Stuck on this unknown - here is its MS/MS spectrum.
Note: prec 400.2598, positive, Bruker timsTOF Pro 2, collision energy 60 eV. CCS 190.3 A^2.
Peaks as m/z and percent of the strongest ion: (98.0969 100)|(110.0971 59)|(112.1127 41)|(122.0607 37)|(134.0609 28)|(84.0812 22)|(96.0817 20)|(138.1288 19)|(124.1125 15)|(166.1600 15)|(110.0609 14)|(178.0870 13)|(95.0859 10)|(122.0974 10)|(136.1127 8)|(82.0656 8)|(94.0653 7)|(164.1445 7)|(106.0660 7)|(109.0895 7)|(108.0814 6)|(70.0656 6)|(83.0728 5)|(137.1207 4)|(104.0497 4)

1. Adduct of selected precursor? [M+H]+
2. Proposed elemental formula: C23H33N3O3
3. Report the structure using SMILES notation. CC(NC(=O)COc1cccc(NC(=O)C2CC2)c1)C1CCCN(C2CCC2)C1
